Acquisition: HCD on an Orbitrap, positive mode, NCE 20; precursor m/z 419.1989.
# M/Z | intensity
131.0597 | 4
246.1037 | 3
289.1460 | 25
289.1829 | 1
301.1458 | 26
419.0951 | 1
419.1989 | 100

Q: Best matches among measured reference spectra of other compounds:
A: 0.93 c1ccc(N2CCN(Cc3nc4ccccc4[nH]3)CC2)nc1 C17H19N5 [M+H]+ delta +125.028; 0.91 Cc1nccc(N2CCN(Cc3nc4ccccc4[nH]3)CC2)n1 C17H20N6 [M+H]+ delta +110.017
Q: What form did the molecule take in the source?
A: [M+H]+
Q: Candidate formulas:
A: C23H23FN6O (-0.3 ppm), C13H29F3N8S2 (+1.8 ppm), C19H31ClF4O3 (+4.4 ppm); 66 CHNOPSFCl formulas within 5 ppm
Q: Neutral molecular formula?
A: C23H23FN6O
Q: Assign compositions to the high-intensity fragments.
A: 301.1458 C16H18FN4O+; 289.1460 C15H18FN4O+; 246.1037 C13H13FN3O+; 131.0597 C8H7N2+
Q: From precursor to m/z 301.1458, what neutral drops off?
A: C7H6N2
Q: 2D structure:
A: COc1ccc(-c2ncnc(N3CCN(Cc4nc5ccccc5[nH]4)CC3)c2F)cc1
